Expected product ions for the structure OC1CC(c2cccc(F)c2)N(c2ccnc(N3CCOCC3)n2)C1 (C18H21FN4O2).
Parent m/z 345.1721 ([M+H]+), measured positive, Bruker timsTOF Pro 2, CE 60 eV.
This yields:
Tall (30-100%): 107.0481, 121.0637, 127.0545 [C10H7+], 135.0678, 147.0634, 149.0826 [C7H9N4+], 150.0898
Collision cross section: 178.1
